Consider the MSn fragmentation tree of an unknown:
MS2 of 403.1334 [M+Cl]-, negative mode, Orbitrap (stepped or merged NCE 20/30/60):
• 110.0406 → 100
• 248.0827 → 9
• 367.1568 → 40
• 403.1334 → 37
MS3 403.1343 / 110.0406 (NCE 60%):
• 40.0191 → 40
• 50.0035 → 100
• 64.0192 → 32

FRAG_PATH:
C20H21ClFN4O2-, minus C14H16ClN3O2 gives C6H5FN-
1. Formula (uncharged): C20H21FN4O2
2. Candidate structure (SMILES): O=C(Nc1ccc(F)cc1)NC1CCN(C(=O)N2CCc3ccccc32)C1
